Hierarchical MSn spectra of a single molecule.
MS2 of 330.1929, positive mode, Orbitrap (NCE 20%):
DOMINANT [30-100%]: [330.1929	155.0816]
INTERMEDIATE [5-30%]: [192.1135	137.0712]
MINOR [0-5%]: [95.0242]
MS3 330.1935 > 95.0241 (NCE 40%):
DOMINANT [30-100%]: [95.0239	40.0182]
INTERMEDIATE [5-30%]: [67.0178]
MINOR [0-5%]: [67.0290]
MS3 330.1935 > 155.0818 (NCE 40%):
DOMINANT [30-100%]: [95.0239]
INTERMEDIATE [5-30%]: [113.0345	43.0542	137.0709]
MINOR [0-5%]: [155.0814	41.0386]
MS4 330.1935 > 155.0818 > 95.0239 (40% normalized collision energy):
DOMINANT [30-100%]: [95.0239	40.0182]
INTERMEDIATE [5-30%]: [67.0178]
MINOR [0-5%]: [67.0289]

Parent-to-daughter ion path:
C17H24N5O2+ -(C13H21N3O)-> C4H3N2O+
1. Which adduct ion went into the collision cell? [M+H]+
2. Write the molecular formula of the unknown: C17H23N5O2
3. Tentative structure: c1cc(C(=O)N(C)c2ccc(N3CCOCC3)nc2)nn1C(C)C
